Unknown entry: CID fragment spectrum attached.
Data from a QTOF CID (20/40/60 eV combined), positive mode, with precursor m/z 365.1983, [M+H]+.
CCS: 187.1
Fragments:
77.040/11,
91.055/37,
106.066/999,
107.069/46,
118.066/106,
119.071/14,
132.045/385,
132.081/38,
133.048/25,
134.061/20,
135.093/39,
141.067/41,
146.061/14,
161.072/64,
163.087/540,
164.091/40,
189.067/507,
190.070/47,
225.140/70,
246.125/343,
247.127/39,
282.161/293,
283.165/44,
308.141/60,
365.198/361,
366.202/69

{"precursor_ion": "C21H25N4O2+", "formula": "C21H24N4O2", "rdbe": "12", "groups": "amide; aniline nitrogen; urea; benzene ring", "smiles": "O=C(CNC(=O)NC1CC1)Nc1ccccc1CN1CCc2ccccc21"}
